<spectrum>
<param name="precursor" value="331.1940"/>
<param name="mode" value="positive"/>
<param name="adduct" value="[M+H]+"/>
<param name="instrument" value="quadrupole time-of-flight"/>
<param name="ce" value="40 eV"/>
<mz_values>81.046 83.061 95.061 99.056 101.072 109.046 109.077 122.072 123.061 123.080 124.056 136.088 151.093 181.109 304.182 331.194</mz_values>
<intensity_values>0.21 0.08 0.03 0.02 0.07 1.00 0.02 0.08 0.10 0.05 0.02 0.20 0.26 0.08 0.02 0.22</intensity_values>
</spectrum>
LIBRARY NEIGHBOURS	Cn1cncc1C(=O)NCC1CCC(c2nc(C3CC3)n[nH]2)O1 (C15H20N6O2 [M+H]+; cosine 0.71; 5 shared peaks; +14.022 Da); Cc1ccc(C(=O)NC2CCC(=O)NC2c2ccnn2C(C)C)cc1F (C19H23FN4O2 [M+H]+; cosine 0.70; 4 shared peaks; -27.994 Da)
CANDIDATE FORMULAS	C18H23FN4O (+3.4 ppm), C10H27FN6O3S (+5.4 ppm), C11H20F2N10 (+8.1 ppm); 27 CHNOPSFCl formulas within 10 ppm
FORMULA	C18H23FN4O
FRAGMENTS	181.109 C8H13N4O+, 151.093 C10H12F+, 109.046 C7H6F+, 101.072 C4H9N2O+, 83.061 C4H7N2+
DIAGNOSTIC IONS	109.046 = fluorobenzyl
SMILES	CC(C)C(NC(=O)CN1CCn2cncc2C1)c1ccc(F)cc1
